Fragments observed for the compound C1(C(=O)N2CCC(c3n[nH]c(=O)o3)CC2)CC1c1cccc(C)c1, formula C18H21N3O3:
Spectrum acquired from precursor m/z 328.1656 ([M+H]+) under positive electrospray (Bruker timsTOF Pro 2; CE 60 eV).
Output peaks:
MAJOR (above 30% of base peak)	91.0549 [C7H7+], 115.0545 [C9H7+], 116.0622 [C9H8+], 141.0704 [C11H9+], 144.0577
MODERATE (5-30%)	129.0705 [C10H9+], 131.0862 [C10H11+]
MINOR (below 5%)	84.0815 [C5H10N+], 103.0543 [C8H7+], 105.0701 [C8H9+], 112.0761 [C6H10NO+], 128.0620 [C10H8+], 157.0649 [C11H9O+]
